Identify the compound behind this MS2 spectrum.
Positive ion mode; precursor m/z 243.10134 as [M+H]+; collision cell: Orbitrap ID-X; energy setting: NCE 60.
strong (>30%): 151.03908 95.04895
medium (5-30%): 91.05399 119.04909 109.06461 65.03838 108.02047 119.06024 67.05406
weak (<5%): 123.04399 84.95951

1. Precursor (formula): C15H15O3+
2. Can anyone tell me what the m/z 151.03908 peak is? C8H7O3+
3. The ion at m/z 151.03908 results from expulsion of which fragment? C7H8
4. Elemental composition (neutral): C15H14O3
5. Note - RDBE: 9
6. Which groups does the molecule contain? ketone; phenol; methoxy; benzene ring
7. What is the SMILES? COc1ccc(C(=O)c2ccc(C)cc2)c(O)c1
8. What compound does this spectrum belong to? Mexenone
